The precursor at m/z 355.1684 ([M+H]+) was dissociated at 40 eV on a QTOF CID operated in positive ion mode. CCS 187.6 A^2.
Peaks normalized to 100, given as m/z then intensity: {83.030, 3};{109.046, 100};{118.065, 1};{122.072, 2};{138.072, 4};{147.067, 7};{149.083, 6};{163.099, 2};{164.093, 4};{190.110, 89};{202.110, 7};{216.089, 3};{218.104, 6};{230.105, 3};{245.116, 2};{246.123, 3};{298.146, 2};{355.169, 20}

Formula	C18H19FN6O
Smiles	Cc1nc(NC2CCN(Cc3ccc(F)cc3)C2=O)c2cnn(C)c2n1
